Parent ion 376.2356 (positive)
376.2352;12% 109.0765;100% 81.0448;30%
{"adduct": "[M+H]+", "formula": "C19H29N5O3", "fragments": "109.0765 C6H9N2+; 81.0448 C4H5N2+", "groups": "methoxy; tertiary amine; piperidine; pyrazole", "smiles": "CCn1cc(CN2CCC(OC)(c3nc(C4CCOCC4)no3)CC2)cn1", "name": "1-[(1-ethyl-1H-pyrazol-4-yl)methyl]-4-methoxy-4-[3-(oxan-4-yl)-1,2,4-oxadiazol-5-yl]piperidine", "instrument": "Bruker timsTOF Pro 2", "collision_energy": "20/40/60 eV combined", "ccs": "198.3"}
